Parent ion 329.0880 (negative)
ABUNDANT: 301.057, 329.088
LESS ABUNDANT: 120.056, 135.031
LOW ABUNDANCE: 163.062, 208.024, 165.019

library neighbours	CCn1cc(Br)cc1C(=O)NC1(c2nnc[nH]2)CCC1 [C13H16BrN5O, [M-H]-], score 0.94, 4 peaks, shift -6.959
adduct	[M-H]-
neutral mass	330.0951
formula	C16H15FN4OS
precursor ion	C16H14FN4OS-
smiles	Cc1c(C(=O)NC2(c3nnc[nH]3)CCC2)sc2cccc(F)c12
instrument	Bruker timsTOF Pro 2
collision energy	20 eV
ccs	175.8
